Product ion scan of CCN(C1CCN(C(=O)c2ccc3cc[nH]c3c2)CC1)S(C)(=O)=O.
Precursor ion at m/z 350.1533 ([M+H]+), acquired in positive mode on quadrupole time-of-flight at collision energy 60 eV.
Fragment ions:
**BIG PEAKS** 116.0502 144.0450
**MID-SIZE PEAKS** 89.0393
CCS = 184.3
